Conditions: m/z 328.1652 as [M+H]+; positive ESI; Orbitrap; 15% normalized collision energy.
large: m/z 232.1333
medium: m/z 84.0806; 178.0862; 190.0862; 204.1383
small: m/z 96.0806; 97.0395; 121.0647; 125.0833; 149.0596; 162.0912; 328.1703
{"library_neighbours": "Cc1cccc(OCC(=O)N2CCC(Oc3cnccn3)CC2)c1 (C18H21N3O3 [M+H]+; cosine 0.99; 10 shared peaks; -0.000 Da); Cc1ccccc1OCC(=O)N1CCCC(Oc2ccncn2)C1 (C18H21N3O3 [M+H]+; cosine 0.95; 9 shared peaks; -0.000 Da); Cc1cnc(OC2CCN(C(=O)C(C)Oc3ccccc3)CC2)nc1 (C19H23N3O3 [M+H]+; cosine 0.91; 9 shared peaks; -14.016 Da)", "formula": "C18H21N3O3", "fragments": "232.1333 C14H18NO2+; 204.1383 C13H18NO+; 190.0862 C11H12NO2+; 178.0862 C10H12NO2+; 84.0806 C5H10N+", "smiles": "Cc1ccccc1OCC(=O)N1CCC(Oc2cccnn2)CC1"}
